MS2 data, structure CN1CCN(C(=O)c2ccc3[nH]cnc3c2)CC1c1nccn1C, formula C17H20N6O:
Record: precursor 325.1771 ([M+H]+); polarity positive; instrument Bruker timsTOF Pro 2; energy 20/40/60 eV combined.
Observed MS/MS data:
big peaks [>30%] at m/z 117.0452 [C7H5N2+] / 145.0401 [C8H5N2O+] / 243.1246 [C13H15N4O+].
mid-size peaks [5-30%] at m/z 83.0604 [C4H7N2+] / 325.1779 [C17H21N6O+].
small peaks [<5%] at m/z 90.0342 [C6H4N+] / 213.1136 [C12H13N4+].
CCS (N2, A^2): 177.1
